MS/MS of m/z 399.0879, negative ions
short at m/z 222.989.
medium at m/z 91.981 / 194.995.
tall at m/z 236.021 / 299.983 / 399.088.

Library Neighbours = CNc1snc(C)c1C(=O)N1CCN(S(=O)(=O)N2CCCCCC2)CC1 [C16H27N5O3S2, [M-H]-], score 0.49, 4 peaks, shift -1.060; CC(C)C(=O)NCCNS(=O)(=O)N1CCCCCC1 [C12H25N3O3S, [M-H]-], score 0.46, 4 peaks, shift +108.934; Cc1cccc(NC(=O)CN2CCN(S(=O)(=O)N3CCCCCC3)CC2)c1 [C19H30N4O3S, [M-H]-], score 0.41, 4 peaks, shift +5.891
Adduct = [M-H]-
Formula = C14H20ClF3N4O2S
Fragments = 299.983 C8H6ClF3N3O2S-; 236.021 C8H6ClF3N3-; 91.981 CH2NO2S-
Smiles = O=S(=O)(NCCNc1ncc(C(F)(F)F)cc1Cl)N1CCCCCC1
Instrument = Bruker timsTOF Pro 2
Collision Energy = 20 eV
Ccs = 183.1
